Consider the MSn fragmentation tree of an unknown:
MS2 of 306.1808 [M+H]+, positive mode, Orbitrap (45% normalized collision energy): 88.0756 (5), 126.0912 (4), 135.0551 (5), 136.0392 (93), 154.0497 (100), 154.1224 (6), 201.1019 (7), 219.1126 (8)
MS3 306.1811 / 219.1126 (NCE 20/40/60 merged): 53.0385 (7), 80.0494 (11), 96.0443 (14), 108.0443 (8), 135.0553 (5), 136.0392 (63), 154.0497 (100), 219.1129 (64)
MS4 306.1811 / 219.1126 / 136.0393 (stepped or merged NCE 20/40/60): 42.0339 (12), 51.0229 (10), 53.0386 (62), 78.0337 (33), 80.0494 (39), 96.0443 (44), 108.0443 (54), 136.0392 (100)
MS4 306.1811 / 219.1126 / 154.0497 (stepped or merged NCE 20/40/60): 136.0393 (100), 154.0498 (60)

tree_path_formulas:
C16H24N3O3+, minus C4H9NO gives C12H15N2O2+, minus C5H9N gives C7H6NO2+
Q: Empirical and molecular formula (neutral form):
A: C16H23N3O3
Q: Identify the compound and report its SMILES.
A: Cn1cccc(C(=O)NCC2(N3CCOCC3)CCC2)c1=O
